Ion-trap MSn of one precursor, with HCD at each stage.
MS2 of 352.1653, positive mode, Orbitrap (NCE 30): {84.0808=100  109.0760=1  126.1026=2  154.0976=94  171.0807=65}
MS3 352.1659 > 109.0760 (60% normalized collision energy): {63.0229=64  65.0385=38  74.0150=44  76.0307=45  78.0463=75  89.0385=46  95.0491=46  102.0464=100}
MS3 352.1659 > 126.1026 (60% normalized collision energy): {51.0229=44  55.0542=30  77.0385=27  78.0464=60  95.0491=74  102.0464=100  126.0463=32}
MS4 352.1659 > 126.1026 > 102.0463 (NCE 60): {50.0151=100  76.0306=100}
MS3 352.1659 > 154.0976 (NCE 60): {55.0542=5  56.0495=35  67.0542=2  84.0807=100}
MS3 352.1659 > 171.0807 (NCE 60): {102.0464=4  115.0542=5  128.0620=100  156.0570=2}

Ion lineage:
C20H22N3O3+ -(C14H13NO3)-> C6H9N2+
C20H22N3O3+ -(C14H10O3)-> C6H12N3+
C20H22N3O3+ -(C13H10O2)-> C7H12N3O+
C20H22N3O3+ -(C8H11N3O2)-> C12H11O+
ADDUCT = [M+H]+
FORMULA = C20H21N3O3
NAME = 2-(7-methoxynaphthalen-1-yl)-1-[2-(1,2,4-oxadiazol-3-yl)piperidin-1-yl]ethan-1-one
SMILES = COc1ccc2cccc(CC(=O)N3CCCCC3c3ncon3)c2c1
